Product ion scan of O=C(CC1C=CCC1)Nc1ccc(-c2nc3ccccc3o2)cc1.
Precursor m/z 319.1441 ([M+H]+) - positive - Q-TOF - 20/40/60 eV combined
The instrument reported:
mz,intensity
118.0531,13
166.0658,2
182.0843,3
183.0772,7
210.0796,6
211.0876,88
212.0807,19
223.0873,3
251.0822,10
319.1460,100
